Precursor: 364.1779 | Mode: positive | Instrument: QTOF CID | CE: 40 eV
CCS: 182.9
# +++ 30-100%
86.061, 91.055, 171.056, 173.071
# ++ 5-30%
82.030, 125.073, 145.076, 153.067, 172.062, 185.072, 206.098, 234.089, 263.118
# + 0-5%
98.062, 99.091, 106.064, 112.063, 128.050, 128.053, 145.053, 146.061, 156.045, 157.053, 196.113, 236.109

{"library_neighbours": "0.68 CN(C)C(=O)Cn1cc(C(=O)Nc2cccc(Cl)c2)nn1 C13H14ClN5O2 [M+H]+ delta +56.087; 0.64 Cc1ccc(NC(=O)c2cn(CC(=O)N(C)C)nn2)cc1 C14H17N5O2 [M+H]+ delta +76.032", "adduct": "[M+H]+", "formula": "C20H21N5O2", "fragments": "106.064 C7H8N+, 91.055 C7H7+, 86.061 C4H8NO+", "diagnostic_ions": "91.055 = benzyl/tropylium", "smiles": "CN(C)C(=O)Cn1cc(C(=O)Nc2ccccc2Cc2ccccc2)nn1"}
